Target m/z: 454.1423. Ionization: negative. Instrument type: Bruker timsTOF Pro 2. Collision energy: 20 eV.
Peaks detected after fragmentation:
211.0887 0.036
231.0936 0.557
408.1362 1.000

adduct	[M+HCOO]-
candidate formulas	C14H22ClF2N7O3 (+0.1 ppm), C22H20FN3O4 (+0.8 ppm), C12H29FN3O7PS (-1.7 ppm), C22H20F5NO (-5.9 ppm), C11H21F5N7O2P (+6.5 ppm); 154 CHNOPSFCl formulas within 10 ppm
formula	C22H20FN3O4
precursor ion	C23H21FN3O6-
smiles	O=C(NCc1ccc2c(c1)OCO2)C1CCOC1c1cnn(-c2ccccc2F)c1
